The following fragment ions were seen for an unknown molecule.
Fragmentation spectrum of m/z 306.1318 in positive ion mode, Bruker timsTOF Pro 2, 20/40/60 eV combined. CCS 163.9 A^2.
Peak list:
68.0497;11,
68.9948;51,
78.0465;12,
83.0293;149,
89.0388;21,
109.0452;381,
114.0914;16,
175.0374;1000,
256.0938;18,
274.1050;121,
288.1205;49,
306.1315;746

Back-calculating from [M+H]+, 306.1318 - 1.0073 yields a neutral mass of 305.1245 Da.
Accurate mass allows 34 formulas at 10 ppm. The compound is C14H18F3NO3 (+2.1 ppm, 5 rings plus double bonds).
Given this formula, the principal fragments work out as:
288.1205 C14H17F3NO2+, loss of water (H2O)
274.1050 C13H15F3NO2+, loss of methanol (CH4O)
175.0374 C8H6F3O+, loss of C6H13NO2
68.9948 CF3+, loss of C13H19NO3
Substructure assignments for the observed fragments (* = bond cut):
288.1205 *CC1CC(OC)CN1Cc1cccc(OC(F)(F)F)c1
175.0374 *Cc1cccc(OC(F)(F)F)c1
68.9948 *C(F)(F)F
The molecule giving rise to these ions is COC1CC(CO)N(Cc2cccc(OC(F)(F)F)c2)C1 (C14H18F3NO3).
Configuration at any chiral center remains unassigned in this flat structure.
